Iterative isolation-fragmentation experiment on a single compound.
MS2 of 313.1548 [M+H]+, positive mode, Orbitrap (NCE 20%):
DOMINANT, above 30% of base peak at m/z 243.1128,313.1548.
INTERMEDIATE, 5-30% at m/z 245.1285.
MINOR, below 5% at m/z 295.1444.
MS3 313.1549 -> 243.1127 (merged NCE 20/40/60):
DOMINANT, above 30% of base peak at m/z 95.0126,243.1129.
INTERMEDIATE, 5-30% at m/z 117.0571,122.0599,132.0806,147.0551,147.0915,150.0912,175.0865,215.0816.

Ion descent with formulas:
C18H21N2O3+ -(C4H6O)-> C14H15N2O2+
1. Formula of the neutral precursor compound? C18H20N2O3
2. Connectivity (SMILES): CC(C)C(=O)N1CCCc2ccc(NC(=O)c3ccco3)cc21
